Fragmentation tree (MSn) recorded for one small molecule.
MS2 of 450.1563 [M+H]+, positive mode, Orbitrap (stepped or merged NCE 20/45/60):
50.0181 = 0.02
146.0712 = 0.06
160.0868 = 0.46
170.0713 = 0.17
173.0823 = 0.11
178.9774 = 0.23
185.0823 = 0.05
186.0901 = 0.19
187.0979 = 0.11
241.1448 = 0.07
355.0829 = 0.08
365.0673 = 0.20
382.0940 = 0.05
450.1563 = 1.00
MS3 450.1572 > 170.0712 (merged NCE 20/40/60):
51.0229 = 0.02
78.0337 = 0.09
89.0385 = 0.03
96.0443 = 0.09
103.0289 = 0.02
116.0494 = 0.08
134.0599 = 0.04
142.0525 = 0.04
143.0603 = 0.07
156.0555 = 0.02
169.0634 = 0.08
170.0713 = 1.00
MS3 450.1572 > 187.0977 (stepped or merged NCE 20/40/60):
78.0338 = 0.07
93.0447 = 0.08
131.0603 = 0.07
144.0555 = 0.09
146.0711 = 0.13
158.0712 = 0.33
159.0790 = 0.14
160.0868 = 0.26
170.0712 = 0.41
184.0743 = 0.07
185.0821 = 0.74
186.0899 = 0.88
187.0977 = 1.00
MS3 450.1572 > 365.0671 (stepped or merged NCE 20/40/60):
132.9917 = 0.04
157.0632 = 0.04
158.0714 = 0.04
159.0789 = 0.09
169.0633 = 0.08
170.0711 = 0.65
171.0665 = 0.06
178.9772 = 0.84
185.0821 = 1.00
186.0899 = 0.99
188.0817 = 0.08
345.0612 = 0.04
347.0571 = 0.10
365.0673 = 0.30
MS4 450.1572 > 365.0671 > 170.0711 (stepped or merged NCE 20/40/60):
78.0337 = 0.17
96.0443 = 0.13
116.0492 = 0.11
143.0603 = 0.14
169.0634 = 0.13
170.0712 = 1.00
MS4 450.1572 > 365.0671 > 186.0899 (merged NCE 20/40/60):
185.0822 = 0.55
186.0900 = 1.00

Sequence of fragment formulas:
C21H23F3N5OS+ -(C11H15F3N2OS)-> C10H8N3+
C21H23F3N5OS+ -(C11H12F3NOS)-> C10H11N4+
formula	C21H22F3N5OS
smiles	FC(F)(F)c1ccc(C(=O)N2CCC3(C2)Nc2cccnc2N=C3NC2CCCC2)s1
